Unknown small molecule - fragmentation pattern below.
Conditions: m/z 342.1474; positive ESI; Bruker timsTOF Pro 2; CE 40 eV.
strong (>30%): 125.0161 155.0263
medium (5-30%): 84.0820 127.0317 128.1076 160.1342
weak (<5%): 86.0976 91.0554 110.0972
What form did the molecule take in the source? [M+H]+
Candidate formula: C17H24ClNO4
SMILES: COCC1CN(C(=O)Cc2c(Cl)cccc2OC)CC(C)(C)O1
